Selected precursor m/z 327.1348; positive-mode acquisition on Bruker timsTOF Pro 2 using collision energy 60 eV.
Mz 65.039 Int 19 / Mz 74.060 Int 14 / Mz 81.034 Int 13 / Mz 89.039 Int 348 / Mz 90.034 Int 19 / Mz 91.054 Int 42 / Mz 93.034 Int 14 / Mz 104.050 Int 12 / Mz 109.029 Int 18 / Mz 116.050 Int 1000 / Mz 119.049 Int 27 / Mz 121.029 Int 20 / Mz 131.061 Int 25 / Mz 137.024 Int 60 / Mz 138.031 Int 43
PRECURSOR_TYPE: [M+H]+
Assigned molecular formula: C18H18N2O4
Give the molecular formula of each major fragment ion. 137.024 C7H5O3+, 116.050 C8H6N+, 89.039 C7H5+
Can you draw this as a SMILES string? N#Cc1cccc(CNCC(O)COc2ccc3c(c2)OCO3)c1
